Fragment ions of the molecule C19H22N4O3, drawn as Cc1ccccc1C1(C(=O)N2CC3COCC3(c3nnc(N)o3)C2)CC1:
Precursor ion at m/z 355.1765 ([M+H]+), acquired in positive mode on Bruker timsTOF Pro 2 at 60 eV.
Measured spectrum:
strong (>30%): 91.055 [C7H7+] 131.086 [C10H11+]
medium (5-30%): 115.055 [C9H7+] 116.062 [C9H8+] 129.070 [C10H9+]
weak (<5%): 103.055 [C8H7+] 128.062 [C10H8+]
Collision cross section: 182.0
